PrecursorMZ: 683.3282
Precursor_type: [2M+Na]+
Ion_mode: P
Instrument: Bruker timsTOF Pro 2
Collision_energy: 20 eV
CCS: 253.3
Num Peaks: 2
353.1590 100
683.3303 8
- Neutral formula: C17H22N4O3
